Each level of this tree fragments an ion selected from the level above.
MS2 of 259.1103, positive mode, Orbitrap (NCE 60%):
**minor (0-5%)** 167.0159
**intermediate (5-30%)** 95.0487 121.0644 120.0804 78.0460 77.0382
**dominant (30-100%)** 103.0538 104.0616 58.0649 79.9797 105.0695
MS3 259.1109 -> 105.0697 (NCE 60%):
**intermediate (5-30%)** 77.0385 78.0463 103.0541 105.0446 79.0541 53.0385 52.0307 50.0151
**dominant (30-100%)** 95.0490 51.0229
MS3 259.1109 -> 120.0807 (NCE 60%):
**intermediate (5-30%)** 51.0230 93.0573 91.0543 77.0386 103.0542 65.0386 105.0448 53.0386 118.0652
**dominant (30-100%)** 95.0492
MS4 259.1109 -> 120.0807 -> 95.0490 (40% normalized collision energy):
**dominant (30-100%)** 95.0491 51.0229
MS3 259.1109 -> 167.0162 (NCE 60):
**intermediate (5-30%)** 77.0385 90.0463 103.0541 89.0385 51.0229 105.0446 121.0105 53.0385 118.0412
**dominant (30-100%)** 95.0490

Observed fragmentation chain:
C11H19N2O3S+ -(C3H10N2O3S)-> C8H9+
C11H19N2O3S+ -(C3H9NO3S)-> C8H10N+
C11H19N2O3S+ -(C3H12N2O)-> C8H7O2S+
Which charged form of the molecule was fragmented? [M+H]+
What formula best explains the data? C11H18N2O3S
Any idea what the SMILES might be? CC(O)CNC(C)c1cccc(S(N)(=O)=O)c1
